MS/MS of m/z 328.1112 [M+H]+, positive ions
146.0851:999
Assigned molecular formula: C17H17N3O2S
Which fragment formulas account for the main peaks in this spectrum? 146.0851 C9H10N2+
Functional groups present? amide; benzene ring; pyridine; imidazole
Deduced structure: CC(=O)Nc1ccc(S(=O)Cc2cn3cccc(C)c3n2)cc1
Instrument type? Bruker timsTOF Pro 2
Collision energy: 20 eV
CCS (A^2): 169.8
